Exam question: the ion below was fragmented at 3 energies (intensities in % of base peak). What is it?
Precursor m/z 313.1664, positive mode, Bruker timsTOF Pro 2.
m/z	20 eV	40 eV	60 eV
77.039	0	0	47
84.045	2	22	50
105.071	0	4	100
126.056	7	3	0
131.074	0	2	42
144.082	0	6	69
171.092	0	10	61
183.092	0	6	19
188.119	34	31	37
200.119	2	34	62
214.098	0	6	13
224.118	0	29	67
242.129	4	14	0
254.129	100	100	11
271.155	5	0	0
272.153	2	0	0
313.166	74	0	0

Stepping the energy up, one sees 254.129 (C15H16N3O+) lose its lead to 105.071 (C8H9+).
1. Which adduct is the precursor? [M+H]+
2. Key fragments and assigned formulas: 254.129 C15H16N3O+, 242.129 C14H16N3O+, 224.118 C14H14N3+, 214.098 C12H12N3O+, 200.119 C12H14N3+, 188.119 C11H14N3+, 171.092 C11H11N2+, 105.071 C8H9+
3. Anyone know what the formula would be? C17H20N4O2
4. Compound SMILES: CC(=O)N1CC(C(=O)Nc2cc(-c3cc(C)cc(C)c3)n[nH]2)C1
